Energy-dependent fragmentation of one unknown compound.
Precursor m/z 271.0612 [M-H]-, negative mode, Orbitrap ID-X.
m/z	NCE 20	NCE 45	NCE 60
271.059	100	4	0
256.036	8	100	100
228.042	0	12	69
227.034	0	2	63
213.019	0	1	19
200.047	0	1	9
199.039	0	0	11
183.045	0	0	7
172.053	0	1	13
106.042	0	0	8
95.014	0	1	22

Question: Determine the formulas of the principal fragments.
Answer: 256.036 C14H8O5-; 228.042 C13H8O4-; 227.034 C13H7O4-; 213.019 C12H5O4-; 199.039 C12H7O3-
Question: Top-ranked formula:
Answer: C15H12O5
Question: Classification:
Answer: Benzopyrans / 1-benzopyrans
Question: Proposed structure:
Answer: COc1cc(O)c2c(=O)c3c(C)cc(O)cc3oc2c1
Question: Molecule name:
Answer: Griseoxanthone C
